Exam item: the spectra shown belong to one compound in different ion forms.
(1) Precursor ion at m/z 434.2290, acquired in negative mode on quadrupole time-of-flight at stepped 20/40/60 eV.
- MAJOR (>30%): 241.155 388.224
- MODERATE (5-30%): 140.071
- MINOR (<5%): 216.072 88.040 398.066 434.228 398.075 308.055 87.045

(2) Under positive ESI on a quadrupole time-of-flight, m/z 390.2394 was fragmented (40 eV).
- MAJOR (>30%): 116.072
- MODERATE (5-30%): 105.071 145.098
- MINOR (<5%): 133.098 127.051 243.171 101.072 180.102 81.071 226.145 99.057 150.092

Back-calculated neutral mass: 389.2308 from 434.2290 as [M+HCOO]-, 389.2321 from 390.2394 as [M+H]+.
1. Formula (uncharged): C21H31N3O4
2. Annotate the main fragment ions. from the [M+HCOO]- precursor, 388.224 C21H30N3O4-; 241.155 C12H21N2O3-; 140.071 C7H10NO2-; 88.040 C3H6NO2-
3. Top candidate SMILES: COCC(=O)N1CCN(C(=O)NCc2ccccc2C)CCC12CCOCC2
